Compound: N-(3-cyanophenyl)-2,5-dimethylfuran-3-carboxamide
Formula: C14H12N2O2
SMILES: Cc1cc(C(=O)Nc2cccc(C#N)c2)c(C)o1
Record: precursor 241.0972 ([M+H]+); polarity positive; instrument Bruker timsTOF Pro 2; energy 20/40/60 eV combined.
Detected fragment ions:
81.034 8 C5H5O+
90.034 3 C6H4N+
97.065 12 C6H9O+
102.034 4 C7H4N+
117.045 4 C7H5N2+
123.044 100 C7H7O2+
145.040 3 C8H5N2O+
241.098 13 C14H13N2O2+
CCS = 160.0
